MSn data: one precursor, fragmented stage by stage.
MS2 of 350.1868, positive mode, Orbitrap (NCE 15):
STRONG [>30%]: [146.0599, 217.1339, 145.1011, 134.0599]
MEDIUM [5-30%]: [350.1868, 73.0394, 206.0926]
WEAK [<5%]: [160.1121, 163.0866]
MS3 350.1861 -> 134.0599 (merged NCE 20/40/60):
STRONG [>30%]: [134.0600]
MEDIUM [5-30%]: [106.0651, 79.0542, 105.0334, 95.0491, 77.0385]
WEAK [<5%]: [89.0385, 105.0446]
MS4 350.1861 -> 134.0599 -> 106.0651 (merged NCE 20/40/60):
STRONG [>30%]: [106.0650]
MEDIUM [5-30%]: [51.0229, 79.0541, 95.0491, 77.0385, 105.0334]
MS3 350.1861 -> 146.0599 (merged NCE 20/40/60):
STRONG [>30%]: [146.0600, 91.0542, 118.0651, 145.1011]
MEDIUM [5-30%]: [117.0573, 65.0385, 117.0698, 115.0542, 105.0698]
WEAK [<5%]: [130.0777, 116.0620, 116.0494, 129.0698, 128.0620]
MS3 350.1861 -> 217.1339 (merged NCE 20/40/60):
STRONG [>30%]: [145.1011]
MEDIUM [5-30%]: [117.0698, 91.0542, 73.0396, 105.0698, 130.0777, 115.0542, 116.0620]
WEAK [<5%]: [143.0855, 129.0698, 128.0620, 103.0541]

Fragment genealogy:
C21H24N3O2+ -(C13H16N2O)-> C8H8NO+ -(CO)-> C7H8N+
C21H24N3O2+ -(C12H16N2O)-> C9H8NO+
C21H24N3O2+ -(C8H7NO)-> C13H17N2O+
Adduct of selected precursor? [M+H]+
Molecular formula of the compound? C21H23N3O2
Proposed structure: O=C1Cc2cc(CNC(=O)NC3CCCCc4ccccc43)ccc2N1
